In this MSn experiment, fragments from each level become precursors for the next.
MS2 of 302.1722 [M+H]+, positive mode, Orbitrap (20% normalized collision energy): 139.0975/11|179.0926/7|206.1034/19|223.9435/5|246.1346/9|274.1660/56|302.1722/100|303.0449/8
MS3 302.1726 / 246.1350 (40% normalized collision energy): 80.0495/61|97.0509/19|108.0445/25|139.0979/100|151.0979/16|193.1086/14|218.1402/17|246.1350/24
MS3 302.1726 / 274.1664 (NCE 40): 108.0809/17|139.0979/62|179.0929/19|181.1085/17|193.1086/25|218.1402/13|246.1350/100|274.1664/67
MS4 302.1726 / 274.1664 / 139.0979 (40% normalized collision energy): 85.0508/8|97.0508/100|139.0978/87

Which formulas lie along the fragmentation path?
C14H20N7O+, minus C2H4N2 gives C12H16N5O+
C14H20N7O+, minus N2 gives C14H20N5O+, minus C8H9NO gives C6H11N4+
{"formula": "C14H19N7O", "smiles": "CC1CN(C(=O)c2cn(CC3CCC3)nn2)c2ncnn2C1"}
